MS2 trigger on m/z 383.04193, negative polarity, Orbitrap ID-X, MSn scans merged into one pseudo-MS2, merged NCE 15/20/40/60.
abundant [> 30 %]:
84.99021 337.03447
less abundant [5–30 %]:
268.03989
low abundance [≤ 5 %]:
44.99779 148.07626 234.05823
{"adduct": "[M+HCOO]-", "formula": "C16H10ClF3N2O", "groups": "aniline nitrogen, benzene ring, pyridine, trifluoromethyl, aryl chloride", "smiles": "FC(F)(F)Oc1ccc(Nc2ccc3cccc(Cl)c3n2)cc1"}
